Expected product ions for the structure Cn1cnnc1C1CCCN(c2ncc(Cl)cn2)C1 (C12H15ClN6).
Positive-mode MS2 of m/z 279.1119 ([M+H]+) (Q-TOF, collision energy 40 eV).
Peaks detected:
196.064=7 C9H11ClN3+,168.033=4 C7H7ClN3+,156.033=56 C6H7ClN3+,150.103=100 C8H12N3+,138.103=9 C7H12N3+,136.087=31 C7H10N3+,135.079=17 C7H9N3+,134.072=10 C7H8N3+,129.022=4,124.087=7 C6H10N3+,110.072=7 C5H8N3+,109.076=4 C6H9N2+
Ion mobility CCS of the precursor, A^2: 159.2
